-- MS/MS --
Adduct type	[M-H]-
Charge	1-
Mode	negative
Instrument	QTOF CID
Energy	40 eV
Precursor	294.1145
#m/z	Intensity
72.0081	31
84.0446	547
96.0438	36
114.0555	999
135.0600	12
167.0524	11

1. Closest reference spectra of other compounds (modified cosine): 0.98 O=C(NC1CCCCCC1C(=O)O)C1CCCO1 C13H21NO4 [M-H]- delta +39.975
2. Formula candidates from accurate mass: C15H18FNO4 (-0.7 ppm), C10H18F5NO3 (+3.7 ppm), C11H22FN3OS2 (+10.0 ppm); 27 CHNOPSFCl formulas within 10 ppm
3. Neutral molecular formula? C15H18FNO4
4. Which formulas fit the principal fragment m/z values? 114.0555 C5H8NO2-, 96.0438 C5H6NO-, 84.0446 C4H6NO-, 72.0081 C2H2NO2-
5. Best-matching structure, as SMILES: O=C(O)C(CNC(=O)C1CCCO1)Cc1cccc(F)c1
